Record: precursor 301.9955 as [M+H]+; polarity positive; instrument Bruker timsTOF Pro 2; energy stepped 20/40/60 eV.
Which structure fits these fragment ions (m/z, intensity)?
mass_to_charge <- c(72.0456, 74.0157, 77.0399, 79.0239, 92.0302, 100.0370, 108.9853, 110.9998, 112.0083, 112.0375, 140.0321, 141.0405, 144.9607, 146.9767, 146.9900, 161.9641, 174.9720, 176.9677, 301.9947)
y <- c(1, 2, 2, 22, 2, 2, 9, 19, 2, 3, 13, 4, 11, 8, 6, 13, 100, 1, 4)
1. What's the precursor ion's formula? C10H9Cl2F3NO2+
2. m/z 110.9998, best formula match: C6H4Cl+
3. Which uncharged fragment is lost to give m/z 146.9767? C4H4F3NO2
4. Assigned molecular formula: C10H8Cl2F3NO2
5. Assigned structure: O=C(COc1ccc(Cl)cc1Cl)NCC(F)(F)F
